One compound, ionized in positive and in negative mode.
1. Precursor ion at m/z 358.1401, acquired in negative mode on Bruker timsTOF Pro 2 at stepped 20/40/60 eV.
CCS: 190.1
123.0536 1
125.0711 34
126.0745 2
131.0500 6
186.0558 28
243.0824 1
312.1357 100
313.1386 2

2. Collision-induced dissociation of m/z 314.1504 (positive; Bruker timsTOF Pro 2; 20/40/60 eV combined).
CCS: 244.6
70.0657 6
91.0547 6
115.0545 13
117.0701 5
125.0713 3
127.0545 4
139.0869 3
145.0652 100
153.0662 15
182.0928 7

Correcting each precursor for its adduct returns 313.1419 from 358.1401 as [M+HCOO]-, 313.1431 from 314.1504 as [M+H]+.
1. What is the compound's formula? C17H19N3O3
2. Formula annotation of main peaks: from the [M+H]+ precursor, 182.0928 C8H12N3O2+; 153.0662 C7H9N2O2+; 145.0652 C10H9O+; 115.0545 C9H7+; 91.0547 C7H7+
3. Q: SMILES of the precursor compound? O=C(NCc1oc2ccccc2c1C)N1CC(=O)N(C2CC2)C1
